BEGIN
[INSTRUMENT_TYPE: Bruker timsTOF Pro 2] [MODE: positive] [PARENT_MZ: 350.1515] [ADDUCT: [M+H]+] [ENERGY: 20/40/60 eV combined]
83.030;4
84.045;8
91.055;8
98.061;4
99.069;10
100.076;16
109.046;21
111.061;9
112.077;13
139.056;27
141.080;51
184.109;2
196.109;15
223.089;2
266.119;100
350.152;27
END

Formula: C17H20FN3O4
Smiles: Cc1ccc(F)c(OCC(=O)N2CCOC(C)C2c2nc(C)no2)c1
